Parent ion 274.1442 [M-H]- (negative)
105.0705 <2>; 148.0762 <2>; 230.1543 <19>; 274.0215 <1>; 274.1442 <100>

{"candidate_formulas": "C11H22ClN5O (+0.7 ppm), C11H21F4NO2 (+2.3 ppm), C16H21NO3 (-2.4 ppm); 7 CHNOPSFCl formulas within 5 ppm", "formula": "C16H21NO3", "fragments": "230.1543 C15H20NO-", "smiles": "Cc1cccc(C(=O)N2CCC(CC(=O)O)CC2)c1C", "instrument": "Orbitrap ID-X", "collision_energy": "20% (normalized)"}
